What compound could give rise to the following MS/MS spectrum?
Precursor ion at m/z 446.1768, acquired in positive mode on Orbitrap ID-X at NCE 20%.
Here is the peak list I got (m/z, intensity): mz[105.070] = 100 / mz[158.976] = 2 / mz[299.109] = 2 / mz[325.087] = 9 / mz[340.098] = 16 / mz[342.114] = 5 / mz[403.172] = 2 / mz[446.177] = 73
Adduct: [M+H]+
Formula: C24H29Cl2N3O
Smiles: Cc1ccc(CNC(=O)N2CCCC3(CCN(Cc4ccc(Cl)c(Cl)c4)C3)C2)cc1
